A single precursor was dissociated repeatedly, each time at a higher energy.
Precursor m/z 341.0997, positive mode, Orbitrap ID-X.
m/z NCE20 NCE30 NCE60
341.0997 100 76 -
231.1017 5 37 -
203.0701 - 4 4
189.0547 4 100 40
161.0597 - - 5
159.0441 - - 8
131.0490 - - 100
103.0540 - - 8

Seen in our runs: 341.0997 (C17H18NaO6+) tops the low-energy scan, 131.0490 (C9H7O+) tops the high-energy scan.
adduct	[M+Na]+
fragments	231.1017 C14H15O3+, 189.0547 C11H9O3+, 131.0490 C9H7O+
formula	C17H18O6
class	Phenylpropanoids and polyketides / Coumarins and derivatives
np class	Shikimates and Phenylpropanoids / Coumarins / Simple coumarins
smiles	COc1ccc2ccc(=O)oc2c1C(OC(C)=O)C(=O)C(C)C
name	Hainanmurpanin
